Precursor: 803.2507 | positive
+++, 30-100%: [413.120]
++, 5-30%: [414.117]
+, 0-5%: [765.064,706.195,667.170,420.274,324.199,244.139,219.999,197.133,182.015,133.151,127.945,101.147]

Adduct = [2M+Na]+
Formula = C19H17F3N4O2
Instrument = Bruker timsTOF Pro 2
Collision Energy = 60 eV
Ccs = 259.3
